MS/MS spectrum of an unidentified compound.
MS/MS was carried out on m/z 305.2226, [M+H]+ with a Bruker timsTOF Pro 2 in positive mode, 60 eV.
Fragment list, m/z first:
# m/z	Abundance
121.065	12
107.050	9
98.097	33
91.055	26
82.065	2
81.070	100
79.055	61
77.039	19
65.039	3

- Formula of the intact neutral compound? C18H28N2O2
- Structure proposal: CC(=O)NC1CCC(NC(C)COc2ccccc2C)CC1
- Name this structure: N-(4-{[1-(2-methylphenoxy)propan-2-yl]amino}cyclohexyl)acetamide
